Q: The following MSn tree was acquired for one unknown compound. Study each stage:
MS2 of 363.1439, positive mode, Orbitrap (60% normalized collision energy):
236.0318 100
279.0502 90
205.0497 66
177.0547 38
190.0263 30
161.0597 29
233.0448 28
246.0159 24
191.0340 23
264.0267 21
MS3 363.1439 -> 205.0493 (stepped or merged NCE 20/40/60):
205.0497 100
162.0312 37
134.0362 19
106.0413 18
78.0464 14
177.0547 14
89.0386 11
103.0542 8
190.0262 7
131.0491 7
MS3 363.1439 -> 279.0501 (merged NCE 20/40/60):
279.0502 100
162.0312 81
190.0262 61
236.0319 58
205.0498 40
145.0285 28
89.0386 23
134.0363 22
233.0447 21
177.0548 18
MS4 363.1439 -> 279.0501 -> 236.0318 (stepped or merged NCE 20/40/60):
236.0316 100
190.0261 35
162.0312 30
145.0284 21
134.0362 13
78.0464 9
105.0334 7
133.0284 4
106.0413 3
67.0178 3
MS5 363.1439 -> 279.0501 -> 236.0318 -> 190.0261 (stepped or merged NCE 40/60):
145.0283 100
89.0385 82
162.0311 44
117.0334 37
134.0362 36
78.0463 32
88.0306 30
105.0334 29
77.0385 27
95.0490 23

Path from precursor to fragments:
C19H23O7+ -(C8H14O3)-> C11H9O4+
C19H23O7+ -(C6H12)-> C13H11O7+ -(C2H3O)-> C11H8O6+ -(CH2O2)-> C10H6O4+
{"adduct": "[M+H]+", "formula": "C19H22O7", "smiles": "CCCCCCOC(=O)c1cc(=O)c(O)c2c(O)c(O)c(OC)cc2c1", "name": "CU-CPT22"}
